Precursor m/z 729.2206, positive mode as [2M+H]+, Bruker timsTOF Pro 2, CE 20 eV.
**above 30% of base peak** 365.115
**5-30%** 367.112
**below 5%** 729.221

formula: C15H19F3N2O3S
rdbe: 6
